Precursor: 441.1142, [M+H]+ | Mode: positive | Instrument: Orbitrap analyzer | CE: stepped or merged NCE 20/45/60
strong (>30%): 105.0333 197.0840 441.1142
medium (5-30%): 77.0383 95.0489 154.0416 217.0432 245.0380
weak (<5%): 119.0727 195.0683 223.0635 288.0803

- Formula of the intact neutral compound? C22H21ClN4O2S
- Groups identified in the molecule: amide, aniline nitrogen, benzene ring, piperazine, thiazole, aryl chloride
- SMILES: N1(C(=O)Cc2csc(NC(=O)c3ccccc3)n2)CCN(c2ccccc2Cl)CC1
